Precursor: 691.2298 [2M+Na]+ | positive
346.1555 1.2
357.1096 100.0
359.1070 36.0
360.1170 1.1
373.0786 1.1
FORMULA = C16H19ClN4O2
PRECURSOR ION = C32H38Cl2N8NaO4+
INSTRUMENT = Bruker timsTOF Pro 2
COLLISION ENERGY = 20 eV
CCS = 248.6
